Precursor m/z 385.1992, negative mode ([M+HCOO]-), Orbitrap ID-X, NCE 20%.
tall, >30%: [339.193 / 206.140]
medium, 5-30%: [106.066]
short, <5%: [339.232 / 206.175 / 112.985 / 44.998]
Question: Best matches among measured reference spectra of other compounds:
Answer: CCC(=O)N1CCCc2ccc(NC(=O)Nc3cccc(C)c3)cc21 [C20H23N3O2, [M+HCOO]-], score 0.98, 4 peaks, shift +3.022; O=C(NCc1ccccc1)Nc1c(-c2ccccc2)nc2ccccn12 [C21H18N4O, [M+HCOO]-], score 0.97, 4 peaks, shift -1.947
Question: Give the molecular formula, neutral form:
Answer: C18H24N6O
Question: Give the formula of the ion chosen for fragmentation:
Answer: C19H25N6O3-
Question: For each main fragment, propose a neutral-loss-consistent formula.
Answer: 339.193 C18H23N6O-; 106.066 C7H8N-
Question: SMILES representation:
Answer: Cc1cccc(NC(=O)N2CCN(c3cnnc(N(C)C)c3)CC2)c1
